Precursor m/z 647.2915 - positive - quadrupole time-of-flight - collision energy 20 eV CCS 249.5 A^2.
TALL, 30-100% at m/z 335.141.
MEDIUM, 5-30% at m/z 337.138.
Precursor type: [2M+Na]+
Monoisotopic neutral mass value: 312.1508
Molecular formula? C15H24N2O3S
